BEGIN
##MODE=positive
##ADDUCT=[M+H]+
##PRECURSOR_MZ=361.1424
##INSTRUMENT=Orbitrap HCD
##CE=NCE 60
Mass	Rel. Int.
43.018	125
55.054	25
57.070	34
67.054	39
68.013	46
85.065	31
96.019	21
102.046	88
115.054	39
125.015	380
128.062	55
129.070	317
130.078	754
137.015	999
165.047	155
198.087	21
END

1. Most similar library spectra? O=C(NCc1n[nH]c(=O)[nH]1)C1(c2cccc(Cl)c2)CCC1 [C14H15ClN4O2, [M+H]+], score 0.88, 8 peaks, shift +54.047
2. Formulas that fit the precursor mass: C18H21ClN4O2 (-0.5 ppm), C18H20F4O3 (+0.7 ppm), C15H25Cl2F3N2 (+1.2 ppm); 44 CHNOPSFCl formulas within 5 ppm
3. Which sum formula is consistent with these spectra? C18H21ClN4O2
4. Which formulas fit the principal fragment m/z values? 165.047 C10H10Cl+; 137.015 C8H6Cl+; 130.078 C10H10+; 129.070 C10H9+; 125.015 C7H6Cl+
5. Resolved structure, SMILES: c1cc(Cl)ccc1C1(NC(=O)c2cn(CC3(C)COC3)nn2)CCC1
